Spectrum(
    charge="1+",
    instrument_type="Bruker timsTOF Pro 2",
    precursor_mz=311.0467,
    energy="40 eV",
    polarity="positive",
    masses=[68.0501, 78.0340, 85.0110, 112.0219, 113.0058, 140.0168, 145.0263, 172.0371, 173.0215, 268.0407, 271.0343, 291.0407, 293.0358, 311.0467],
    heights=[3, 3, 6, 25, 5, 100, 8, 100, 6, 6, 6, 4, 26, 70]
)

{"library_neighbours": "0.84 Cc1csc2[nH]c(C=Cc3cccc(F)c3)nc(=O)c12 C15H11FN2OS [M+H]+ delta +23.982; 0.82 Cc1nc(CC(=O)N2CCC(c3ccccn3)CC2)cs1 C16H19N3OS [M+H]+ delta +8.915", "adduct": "[M+H]+", "neutral_mass": "310.0388", "formula": "C14H9F3N2OS", "groups": "benzene ring, thiophene, pyrimidine, trifluoromethyl", "smiles": "Cc1csc2nc(-c3cccc(C(F)(F)F)c3)[nH]c(=O)c12"}
